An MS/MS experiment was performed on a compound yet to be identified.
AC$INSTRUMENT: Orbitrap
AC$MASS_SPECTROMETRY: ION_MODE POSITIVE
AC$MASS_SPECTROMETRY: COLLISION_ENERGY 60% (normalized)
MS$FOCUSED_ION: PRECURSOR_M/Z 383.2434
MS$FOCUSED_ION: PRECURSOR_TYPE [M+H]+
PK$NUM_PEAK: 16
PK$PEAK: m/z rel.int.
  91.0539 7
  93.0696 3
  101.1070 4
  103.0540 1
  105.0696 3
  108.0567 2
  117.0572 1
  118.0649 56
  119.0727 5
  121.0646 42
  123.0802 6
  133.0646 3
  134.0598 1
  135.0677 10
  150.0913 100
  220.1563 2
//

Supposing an [M+H]+ ion, M works out to 383.2434 - 1.0073 = 382.2361 Da.
Got 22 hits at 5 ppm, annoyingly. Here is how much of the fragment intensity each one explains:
C17H31ClN8 +0.3 ppm, 77%
C22H30N4O2 -2.0 ppm, 100%
C15H27FN10O +2.1 ppm, 100%
C16H36Cl2N6 -4.5 ppm, 46%
C19H31FN4O3 -5.0 ppm, 100%
Candidate C22H30N4O2 preferred (-2.0 ppm, RDBE 10); candidates such as C15H27FN10O achieve the same coverage only with more heteroatom kinds.
Peak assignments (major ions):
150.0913 C9H12NO+, loss of C13H19N3O
135.0677 C8H9NO+, loss of C14H22N3O
121.0646 C8H9O+, loss of C14H22N4O
118.0649 C8H8N+, loss of C14H23N3O2
91.0539 C7H7+, loss of C15H24N4O2; benzyl/tropylium
Final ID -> COc1ccc(C(CNC(=O)Nc2cccc(C)c2)N2CCN(C)CC2)cc1 | C22H30N4O2
